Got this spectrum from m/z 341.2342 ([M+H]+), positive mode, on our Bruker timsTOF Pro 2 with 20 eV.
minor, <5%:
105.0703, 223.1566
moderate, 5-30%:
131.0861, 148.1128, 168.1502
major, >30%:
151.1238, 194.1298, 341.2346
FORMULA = C20H28N4O
NAME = 3-[2-(2-methylphenyl)cyclopropyl]-1-[1-(1,3,5-trimethyl-1H-pyrazol-4-yl)propan-2-yl]urea
SMILES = c1cccc(C)c1C1CC1NC(=O)NC(C)Cc1c(C)nn(C)c1C
